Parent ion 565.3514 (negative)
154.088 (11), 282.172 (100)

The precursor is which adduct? [2M-H]-
What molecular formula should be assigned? C15H25NO4
Precursor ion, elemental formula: C30H49N2O8-
RDBE: 4
Putative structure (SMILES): C(CC)(CC)(CNC(=O)C12CCCC1OCC2)C(=O)O
MS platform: Bruker timsTOF Pro 2
Which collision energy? stepped 20/40/60 eV
CCS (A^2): 233.3
